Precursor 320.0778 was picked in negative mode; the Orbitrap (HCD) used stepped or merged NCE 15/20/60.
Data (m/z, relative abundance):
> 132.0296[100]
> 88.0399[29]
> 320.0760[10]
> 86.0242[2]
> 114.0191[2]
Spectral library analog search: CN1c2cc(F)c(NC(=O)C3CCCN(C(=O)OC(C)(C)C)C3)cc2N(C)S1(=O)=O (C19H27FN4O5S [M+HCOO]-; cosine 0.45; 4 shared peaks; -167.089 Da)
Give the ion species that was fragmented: [M-H]-
Formulas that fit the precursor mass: C15H15NO7 (+0.7 ppm), C7H18F2N5O3PS (+4.6 ppm), C16H16FNO3S (+4.9 ppm); 33 CHNOPSFCl formulas within 5 ppm
Give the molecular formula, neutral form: C15H15NO7
Write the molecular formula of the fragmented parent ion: C15H14NO7-
Top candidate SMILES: Cc1cc(=O)oc2c(CN(CC(=O)O)CC(=O)O)c(O)ccc12
Structure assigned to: Calcein Blue
